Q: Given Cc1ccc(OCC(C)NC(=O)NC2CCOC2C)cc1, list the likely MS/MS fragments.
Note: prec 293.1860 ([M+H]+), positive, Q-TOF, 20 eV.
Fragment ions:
m/z | rel. int. [%]
166.123 | 100
293.187 | 51
102.092 | 47
149.097 | 12
185.129 | 9
85.065 | 5
84.081 | 3
121.065 | 2
Collision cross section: 170.4
